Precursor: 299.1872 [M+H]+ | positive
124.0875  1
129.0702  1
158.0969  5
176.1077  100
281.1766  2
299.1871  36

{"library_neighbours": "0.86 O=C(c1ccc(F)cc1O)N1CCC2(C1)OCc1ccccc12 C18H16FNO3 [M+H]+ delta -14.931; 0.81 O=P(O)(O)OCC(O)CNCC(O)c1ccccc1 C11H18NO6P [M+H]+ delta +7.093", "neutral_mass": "298.1794", "candidate_formulas": "C9H24ClFN8 (+0.9 ppm), C17H22N4O (+1.9 ppm), C13H27FO6 (+2.5 ppm), C15H27N2O2P (-3.7 ppm), C12H28FN2O3P (-7.5 ppm); 18 CHNOPSFCl formulas within 10 ppm", "formula": "C17H22N4O", "fragments": "176.1077 C11H14NO+, 158.0969 C11H12N+", "groups": "alcohol; tertiary amine; benzene ring; pyrrolidine", "smiles": "OC1CC(c2ccccc2)N(Cc2nnc3n2CCCC3)C1", "instrument": "Bruker timsTOF Pro 2", "collision_energy": "20 eV", "ccs": "172.9"}
